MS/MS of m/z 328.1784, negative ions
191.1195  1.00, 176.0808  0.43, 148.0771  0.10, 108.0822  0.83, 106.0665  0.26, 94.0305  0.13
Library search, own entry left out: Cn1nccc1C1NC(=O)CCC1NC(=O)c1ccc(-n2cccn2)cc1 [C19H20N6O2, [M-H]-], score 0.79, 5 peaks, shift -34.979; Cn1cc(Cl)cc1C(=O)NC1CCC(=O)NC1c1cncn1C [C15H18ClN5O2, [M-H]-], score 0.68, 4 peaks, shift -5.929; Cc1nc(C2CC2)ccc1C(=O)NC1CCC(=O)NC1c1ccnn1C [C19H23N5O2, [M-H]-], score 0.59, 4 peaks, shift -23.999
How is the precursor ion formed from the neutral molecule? [M-H]-
Candidate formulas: C17H23N5O2 (+1.5 ppm), C17H31NOS2 (+2.9 ppm), C12H24ClN9 (+4.1 ppm); 26 CHNOPSFCl formulas within 10 ppm
Molecular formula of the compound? C17H23N5O2
Major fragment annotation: 191.1195 C11H15N2O-; 148.0771 C9H10NO-; 108.0822 C7H10N-; 106.0665 C7H8N-; 94.0305 C5H4NO-
Proposed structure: CCc1c(C(=O)NC2CCC(=O)NC2c2ccnn2C)ccn1C
Which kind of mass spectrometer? Bruker timsTOF Pro 2
Collision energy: 40 eV
Collision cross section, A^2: 182.5
